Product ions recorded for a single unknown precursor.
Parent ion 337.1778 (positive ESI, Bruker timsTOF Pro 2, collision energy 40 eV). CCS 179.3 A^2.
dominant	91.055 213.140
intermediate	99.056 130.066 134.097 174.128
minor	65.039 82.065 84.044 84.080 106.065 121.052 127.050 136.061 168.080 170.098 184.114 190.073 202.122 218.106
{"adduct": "[M+H]+", "precursor_ion": "C18H21N6O+", "fragments": "174.128 C12H16N+, 134.097 C9H12N+, 91.055 C7H7+", "formula": "C18H20N6O", "groups": "tertiary amine, aniline nitrogen, benzene ring, piperidine, pyrimidine", "smiles": "Nc1ccnc(-c2noc(C3CCCN(Cc4ccccc4)C3)n2)n1", "name": "2-[5-(1-benzylpiperidin-3-yl)-1,2,4-oxadiazol-3-yl]pyrimidin-4-amine"}
